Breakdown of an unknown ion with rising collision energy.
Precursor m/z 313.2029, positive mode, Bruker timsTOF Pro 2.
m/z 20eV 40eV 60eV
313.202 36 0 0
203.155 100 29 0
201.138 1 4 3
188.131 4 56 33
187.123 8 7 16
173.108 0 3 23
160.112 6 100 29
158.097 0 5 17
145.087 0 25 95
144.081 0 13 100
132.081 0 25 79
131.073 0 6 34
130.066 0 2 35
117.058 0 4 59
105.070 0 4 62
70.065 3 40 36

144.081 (C10H10N+) becomes the base peak at high energy, while 203.155 (C13H19N2+) holds that role at low energy.
Adduct: [M+H]+
Formula: C18H24N4O
Name: 1-[(5-cyclopropyl-1,2,4-oxadiazol-3-yl)methyl]-4-(2,3-dimethylphenyl)piperazine
Smiles: Cc1cccc(N2CCN(Cc3noc(C4CC4)n3)CC2)c1C
